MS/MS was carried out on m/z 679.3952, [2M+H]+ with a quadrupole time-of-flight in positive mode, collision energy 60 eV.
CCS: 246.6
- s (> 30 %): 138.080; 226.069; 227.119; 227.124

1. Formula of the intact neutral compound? C20H25N3O2
2. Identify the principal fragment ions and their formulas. 227.119 C14H15N2O+
3. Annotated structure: Cn1ccc(CNC(C(=O)N2CCCCC2)c2ccccc2)cc1=O
